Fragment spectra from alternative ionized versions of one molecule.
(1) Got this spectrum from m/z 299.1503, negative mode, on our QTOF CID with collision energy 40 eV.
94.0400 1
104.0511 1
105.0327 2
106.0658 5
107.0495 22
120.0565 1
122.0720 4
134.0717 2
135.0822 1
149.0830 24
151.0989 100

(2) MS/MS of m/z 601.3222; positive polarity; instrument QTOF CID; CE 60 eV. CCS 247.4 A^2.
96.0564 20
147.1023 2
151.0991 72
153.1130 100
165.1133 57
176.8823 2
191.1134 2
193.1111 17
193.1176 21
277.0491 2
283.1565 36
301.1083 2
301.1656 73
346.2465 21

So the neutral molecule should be 300.1576 from 299.1503 as [M-H]-; 300.1575 from 601.3222 as [2M+H]+.
Formula: C16H20N4O2
Annotated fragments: from the [2M+H]+ precursor, 301.1656 C16H21N4O2+, 283.1565 C16H19N4O+, 165.1133 C8H13N4+, 153.1130 C7H13N4+, 151.0991 C7H11N4+
Name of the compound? 2-(4-methylphenoxy)-1-[4-(4H-1,2,4-triazol-3-yl)piperidin-1-yl]ethan-1-one
Deduced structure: Cc1ccc(OCC(=O)N2CCC(c3nnc[nH]3)CC2)cc1
